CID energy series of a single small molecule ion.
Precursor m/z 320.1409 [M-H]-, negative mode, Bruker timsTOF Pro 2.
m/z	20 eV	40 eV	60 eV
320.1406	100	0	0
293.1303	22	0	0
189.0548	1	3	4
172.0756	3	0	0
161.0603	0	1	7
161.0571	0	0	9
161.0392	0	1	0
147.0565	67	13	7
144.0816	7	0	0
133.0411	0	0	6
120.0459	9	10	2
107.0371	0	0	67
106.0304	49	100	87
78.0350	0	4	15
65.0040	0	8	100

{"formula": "C19H19N3O2", "smiles": "Cc1cc(C(=O)NCc2ccc3c(c2)CCC3)c2c(C)noc2n1", "name": "N-[(2,3-dihydro-1H-inden-5-yl)methyl]-3,6-dimethyl-[1,2]oxazolo[5,4-b]pyridine-4-carboxamide"}
